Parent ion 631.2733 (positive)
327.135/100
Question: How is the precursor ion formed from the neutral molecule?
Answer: [2M+Na]+
Question: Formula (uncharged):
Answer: C16H20N2O4
Question: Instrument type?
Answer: Bruker timsTOF Pro 2
Question: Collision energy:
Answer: 20 eV
Question: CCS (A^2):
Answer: 245.1
